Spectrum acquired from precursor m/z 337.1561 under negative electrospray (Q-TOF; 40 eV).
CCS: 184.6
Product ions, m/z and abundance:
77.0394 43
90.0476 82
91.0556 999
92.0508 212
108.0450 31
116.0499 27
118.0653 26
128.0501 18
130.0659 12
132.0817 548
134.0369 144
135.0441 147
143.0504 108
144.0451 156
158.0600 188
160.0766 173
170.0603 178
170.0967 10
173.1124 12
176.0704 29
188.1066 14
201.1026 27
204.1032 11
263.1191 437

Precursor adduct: [M-H]-
Which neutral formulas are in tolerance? C20H22N2O3 (+1.0 ppm), C8H22F4N8S (+2.8 ppm), C8H19F5N8O (+9.4 ppm); 45 CHNOPSFCl formulas within 10 ppm
What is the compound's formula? C20H22N2O3
Determine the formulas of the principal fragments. 263.1191 C17H15N2O-, 158.0600 C10H8NO-, 132.0817 C9H10N-, 92.0508 C6H6N-, 91.0556 C7H7-
Identify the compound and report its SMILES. CCN(Cc1ccccc1C(=O)O)C1CCN(c2ccccc2)C1=O
Record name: 2-{[ethyl(2-oxo-1-phenylpyrrolidin-3-yl)amino]methyl}benzoic acid
